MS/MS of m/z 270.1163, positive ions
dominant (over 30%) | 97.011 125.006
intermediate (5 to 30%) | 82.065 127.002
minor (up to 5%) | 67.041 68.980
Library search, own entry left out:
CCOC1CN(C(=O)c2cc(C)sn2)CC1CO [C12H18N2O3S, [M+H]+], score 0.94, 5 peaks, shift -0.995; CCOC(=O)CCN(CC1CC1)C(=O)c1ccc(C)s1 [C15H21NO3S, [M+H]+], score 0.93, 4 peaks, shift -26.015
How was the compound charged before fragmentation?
[M+H]+
Formula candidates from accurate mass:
C11H13F2N5O (+0.8 ppm), C13H19NO3S (+1.7 ppm), C13H17ClFN3 (-1.8 ppm); 16 CHNOPSFCl formulas within 10 ppm
Proposed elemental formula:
C13H19NO3S
Major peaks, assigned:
125.006 C6H5OS+; 97.011 C5H5S+; 82.065 C5H8N+
Give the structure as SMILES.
CCOC1CC(O)(CNC(=O)c2ccc(C)s2)C1
MS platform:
Bruker timsTOF Pro 2
Which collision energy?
60 eV
CCS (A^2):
161.2
